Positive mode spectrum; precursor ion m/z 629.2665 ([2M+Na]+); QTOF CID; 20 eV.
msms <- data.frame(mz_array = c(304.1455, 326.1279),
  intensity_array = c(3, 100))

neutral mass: 303.1383
formula: C16H18FN3O2
fragments: 326.1279 C16H18FN3NaO2+
